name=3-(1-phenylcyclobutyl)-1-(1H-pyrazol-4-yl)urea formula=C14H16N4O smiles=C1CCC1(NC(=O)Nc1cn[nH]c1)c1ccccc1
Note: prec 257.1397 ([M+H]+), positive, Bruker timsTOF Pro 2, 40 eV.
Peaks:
mz,intensity,formula
77.0392,6,C6H5+
82.0405,6,C3H4N3+
84.0561,8,C3H6N3+
91.0550,100,C7H7+
103.0549,92,C8H7+
110.0357,60,C4H4N3O+
115.0549,9,C9H7+
116.0629,21,C9H8+
127.0624,27,C4H7N4O+
129.0707,21,C10H9+
131.0864,96,C10H11+
Collision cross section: 158.7
